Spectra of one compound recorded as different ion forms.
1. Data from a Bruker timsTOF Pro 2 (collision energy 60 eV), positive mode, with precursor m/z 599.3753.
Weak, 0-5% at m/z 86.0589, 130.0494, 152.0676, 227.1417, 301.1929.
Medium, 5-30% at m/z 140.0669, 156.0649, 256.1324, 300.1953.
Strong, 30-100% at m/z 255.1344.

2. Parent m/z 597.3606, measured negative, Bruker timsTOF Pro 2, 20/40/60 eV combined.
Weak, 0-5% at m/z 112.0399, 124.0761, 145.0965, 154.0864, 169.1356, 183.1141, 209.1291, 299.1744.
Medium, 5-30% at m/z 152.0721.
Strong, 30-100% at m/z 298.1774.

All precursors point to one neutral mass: 299.1840 from 599.3753 as [2M+H]+; 299.1839 from 597.3606 as [2M-H]-.
Give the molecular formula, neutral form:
C14H25N3O4
Fragment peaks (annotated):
from the [2M-H]- precursor, 298.1774 C14H24N3O4-; 183.1141 C9H15N2O2-; 154.0864 C8H12NO2-; 152.0721 C8H10NO2-; 124.0761 C7H10NO-
Predicted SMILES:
N(C)(C)CCN(CC(=O)O)C(=O)C1CC(=O)N(C(C)C)C1
